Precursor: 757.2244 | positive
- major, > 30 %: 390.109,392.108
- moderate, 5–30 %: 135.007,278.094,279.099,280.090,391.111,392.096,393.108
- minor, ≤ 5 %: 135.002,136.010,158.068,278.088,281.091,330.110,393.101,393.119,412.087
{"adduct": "[2M+Na]+", "formula": "C18H22ClNO5", "rdbe": "8", "smiles": "COc1ccc(Cl)cc1C1(CNC(=O)C2CC2C(=O)O)CCOCC1", "instrument": "Bruker timsTOF Pro 2", "collision_energy": "60 eV", "ccs": "266.9"}
